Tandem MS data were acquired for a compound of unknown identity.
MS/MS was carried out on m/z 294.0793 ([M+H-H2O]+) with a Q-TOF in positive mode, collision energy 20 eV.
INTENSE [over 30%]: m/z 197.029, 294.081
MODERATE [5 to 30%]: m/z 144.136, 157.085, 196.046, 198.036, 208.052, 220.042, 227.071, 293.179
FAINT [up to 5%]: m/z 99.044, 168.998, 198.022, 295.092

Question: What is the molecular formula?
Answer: C14H17NO5S
Question: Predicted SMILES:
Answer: CCS(=O)(=O)c1cccc(C(=O)NC2CC(C(=O)O)C2)c1
